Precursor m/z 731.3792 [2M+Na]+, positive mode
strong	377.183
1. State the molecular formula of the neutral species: C21H26N2O3
2. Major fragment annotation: 377.183 C21H26N2NaO3+
3. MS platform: Bruker timsTOF Pro 2
4. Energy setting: 20/40/60 eV combined
5. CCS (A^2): 263.7
